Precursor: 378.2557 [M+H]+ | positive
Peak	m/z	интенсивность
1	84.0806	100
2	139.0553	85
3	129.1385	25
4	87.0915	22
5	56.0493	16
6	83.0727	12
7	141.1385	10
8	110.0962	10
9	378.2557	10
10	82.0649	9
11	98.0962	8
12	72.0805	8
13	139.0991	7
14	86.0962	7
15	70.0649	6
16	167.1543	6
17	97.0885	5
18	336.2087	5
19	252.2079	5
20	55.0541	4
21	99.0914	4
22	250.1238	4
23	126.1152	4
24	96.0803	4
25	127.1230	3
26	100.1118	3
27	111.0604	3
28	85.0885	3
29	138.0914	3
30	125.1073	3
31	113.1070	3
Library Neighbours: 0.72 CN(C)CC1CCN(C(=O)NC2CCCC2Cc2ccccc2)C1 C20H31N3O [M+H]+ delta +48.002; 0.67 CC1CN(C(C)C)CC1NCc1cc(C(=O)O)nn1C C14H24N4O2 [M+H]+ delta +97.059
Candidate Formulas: C22H36NO2P (+0.2 ppm), C21H32FN3O2 (+1.5 ppm), C19H37FNO3P (-2.9 ppm); 13 CHNOPSFCl formulas within 5 ppm
Formula: C21H32FN3O2
Fragments: 139.0553 C8H8FO+, 129.1385 C7H17N2+, 87.0915 C4H11N2+, 84.0806 C5H10N+, 56.0493 C3H6N+
Diagnostic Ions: 84.0806 = tetrahydropyridinium (piperidine type)
Rdbe: 7
Smiles: CC(Oc1cccc(F)c1)C(=O)N1CCC(N2CCN(C(C)C)CC2)CC1
Instrument: Orbitrap ID-X
Collision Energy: 45% (normalized)
